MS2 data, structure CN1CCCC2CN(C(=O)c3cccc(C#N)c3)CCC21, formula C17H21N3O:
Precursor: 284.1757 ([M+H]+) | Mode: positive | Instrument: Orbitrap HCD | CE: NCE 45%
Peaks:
44.049 14
58.065 26
70.065 3
79.054 4
84.080 18
95.085 4
96.080 4
97.088 5
107.085 2
110.096 13
120.044 3
124.112 8
130.028 100
138.127 8
187.086 3
284.176 14
